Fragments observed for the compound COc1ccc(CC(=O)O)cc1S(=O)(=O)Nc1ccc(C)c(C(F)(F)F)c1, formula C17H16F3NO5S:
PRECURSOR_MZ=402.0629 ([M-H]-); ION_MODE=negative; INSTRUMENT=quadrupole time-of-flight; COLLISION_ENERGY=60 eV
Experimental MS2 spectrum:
174.053 (int. 100) (C8H7F3N-)
105.034 (int. 53) (C7H5O-)
155.017 (int. 33) (C7H7O2S-)
119.050 (int. 26) (C8H7O-)
173.046 (int. 22)
121.030 (int. 12) (C7H5O2-)
262.084 (int. 4)
168.996 (int. 3)
CCS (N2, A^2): 188.2
